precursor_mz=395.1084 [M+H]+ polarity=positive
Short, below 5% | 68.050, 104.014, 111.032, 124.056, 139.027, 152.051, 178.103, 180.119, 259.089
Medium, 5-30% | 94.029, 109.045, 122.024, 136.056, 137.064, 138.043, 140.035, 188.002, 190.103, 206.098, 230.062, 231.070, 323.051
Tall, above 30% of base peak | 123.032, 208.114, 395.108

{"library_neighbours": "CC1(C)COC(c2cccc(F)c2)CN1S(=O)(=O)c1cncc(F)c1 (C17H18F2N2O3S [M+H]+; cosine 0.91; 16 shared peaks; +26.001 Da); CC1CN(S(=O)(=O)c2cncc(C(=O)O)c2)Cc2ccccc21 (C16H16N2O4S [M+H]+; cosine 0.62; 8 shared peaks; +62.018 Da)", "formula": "C18H19FN2O5S", "precursor_ion": "C18H20FN2O5S+", "groups": "carboxylic acid, sulfonamide, benzene ring, pyridine, morpholine, aryl fluoride", "smiles": "CC1(C)COC(c2cccc(F)c2)CN1S(=O)(=O)c1cncc(C(=O)O)c1", "name": "5-{[2-(3-fluorophenyl)-5,5-dimethylmorpholin-4-yl]sulfonyl}pyridine-3-carboxylic acid", "instrument": "Bruker timsTOF Pro 2", "collision_energy": "stepped 20/40/60 eV", "ccs": "181.3"}
